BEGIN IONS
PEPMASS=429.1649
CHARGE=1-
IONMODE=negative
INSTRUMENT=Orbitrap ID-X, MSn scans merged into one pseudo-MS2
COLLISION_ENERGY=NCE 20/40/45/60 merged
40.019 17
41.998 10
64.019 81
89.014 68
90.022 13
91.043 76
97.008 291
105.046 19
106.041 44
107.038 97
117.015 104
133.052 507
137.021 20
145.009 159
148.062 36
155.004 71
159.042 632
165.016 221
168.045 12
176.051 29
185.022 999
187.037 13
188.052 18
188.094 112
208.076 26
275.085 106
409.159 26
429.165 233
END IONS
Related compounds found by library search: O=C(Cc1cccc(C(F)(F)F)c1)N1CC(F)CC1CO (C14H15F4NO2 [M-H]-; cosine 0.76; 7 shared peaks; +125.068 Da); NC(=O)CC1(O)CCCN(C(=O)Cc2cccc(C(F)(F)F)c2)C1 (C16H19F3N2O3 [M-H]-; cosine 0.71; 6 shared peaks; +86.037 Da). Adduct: [M-H]-. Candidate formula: C21H21F3N6O. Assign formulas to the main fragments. 188.094 C9H10N5-, 165.016 C9H3F2O-, 145.009 C9H2FO-, 133.052 C6H5N4-, 97.008 C8H-. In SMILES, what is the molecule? Cc1nnc2ccc(N3CC4CN(C(=O)Cc5cccc(C(F)(F)F)c5)CC4C3)nn12.
